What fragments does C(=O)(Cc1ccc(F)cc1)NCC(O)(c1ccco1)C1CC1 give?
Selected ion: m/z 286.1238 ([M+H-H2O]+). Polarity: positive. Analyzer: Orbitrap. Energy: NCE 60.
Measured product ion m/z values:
**abundant, over 30%** 105.0696 [C8H9+]; 109.0445 [C7H6F+]
**less abundant, 5 to 30%** 55.0176 [C3H3O+]; 56.0492 [C3H6N+]; 79.0539 [C6H7+]; 80.0491 [C5H6N+]; 81.0332 [C5H5O+]; 94.0648 [C6H8N+]; 103.0539 [C8H7+]; 107.0727 [C7H9N+]; 108.0805 [C7H10N+]; 109.0521 [C6H7NO+]; 117.0570 [C8H7N+]; 122.0962 [C8H12N+]; 132.0806 [C9H10N+]; 150.0912 [C9H12NO+]
